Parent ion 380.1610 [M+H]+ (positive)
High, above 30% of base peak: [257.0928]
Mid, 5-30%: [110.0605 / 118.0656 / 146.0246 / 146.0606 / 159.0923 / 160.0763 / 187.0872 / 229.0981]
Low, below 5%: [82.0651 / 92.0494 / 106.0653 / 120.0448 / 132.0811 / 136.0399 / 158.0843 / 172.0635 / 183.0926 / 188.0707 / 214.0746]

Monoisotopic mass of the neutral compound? 379.1532. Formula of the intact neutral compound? C21H21N3O4. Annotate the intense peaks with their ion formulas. 257.0928 C14H13N2O3+, 229.0981 C13H13N2O2+, 187.0872 C11H11N2O+, 146.0606 C9H8NO+, 146.0246 C8H4NO2+, 118.0656 C8H8N+, 110.0605 C6H8NO+, 106.0653 C7H8N+. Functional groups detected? amide, methoxy, benzene ring. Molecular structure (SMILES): COc1cccc(NC(=O)c2cccc(NC(=O)Cc3c(C)noc3C)c2)c1. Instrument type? Bruker timsTOF Pro 2. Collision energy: 40 eV. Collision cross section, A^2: 194.7.
